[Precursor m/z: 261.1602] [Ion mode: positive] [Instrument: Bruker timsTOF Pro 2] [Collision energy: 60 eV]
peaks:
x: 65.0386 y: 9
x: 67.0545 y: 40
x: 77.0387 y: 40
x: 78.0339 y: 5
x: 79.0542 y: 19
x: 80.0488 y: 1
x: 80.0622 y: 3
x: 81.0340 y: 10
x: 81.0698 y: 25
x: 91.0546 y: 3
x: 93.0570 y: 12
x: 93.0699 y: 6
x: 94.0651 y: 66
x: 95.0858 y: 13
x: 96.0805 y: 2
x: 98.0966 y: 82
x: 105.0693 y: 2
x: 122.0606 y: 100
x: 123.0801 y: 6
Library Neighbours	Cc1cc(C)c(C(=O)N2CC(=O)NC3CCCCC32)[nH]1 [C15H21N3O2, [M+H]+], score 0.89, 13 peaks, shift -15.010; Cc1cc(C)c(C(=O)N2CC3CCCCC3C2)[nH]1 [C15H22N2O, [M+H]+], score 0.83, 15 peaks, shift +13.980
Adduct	[M+H-NH3]+
Formula	C15H23N3O2
Fragments	122.0606 C7H8NO+; 98.0966 C6H12N+; 94.0651 C6H8N+; 77.0387 C6H5+; 67.0545 C5H7+
Name	N-[1-(carbamoylmethyl)cyclohexyl]-3,5-dimethyl-1H-pyrrole-2-carboxamide
Smiles	C1CCCC(CC(N)=O)(NC(=O)c2[nH]c(C)cc2C)C1
